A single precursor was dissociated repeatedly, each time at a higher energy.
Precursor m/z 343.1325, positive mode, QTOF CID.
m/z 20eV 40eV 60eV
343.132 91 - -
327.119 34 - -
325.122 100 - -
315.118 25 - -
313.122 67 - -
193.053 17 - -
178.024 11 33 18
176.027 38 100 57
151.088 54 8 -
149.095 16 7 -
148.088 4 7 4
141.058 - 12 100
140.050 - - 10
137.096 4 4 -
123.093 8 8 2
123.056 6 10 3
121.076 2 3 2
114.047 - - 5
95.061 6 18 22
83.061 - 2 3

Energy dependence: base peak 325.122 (C18H18ClN4+) at low CE -> 141.058 (C10H7N+) at high CE.
ADDUCT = [M+H]+
FRAGMENTS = 325.122 C18H18ClN4+; 313.122 C17H18ClN4+; 193.053 C10H10ClN2+; 176.027 C10H7ClN+; 151.088 C8H11N2O+; 141.058 C10H7N+; 140.050 C10H6N+; 95.061 C5H7N2+
FORMULA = C18H19ClN4O
SMILES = Cn1nccc1C1OCCC1NCc1cc(Cl)cc2cccnc12
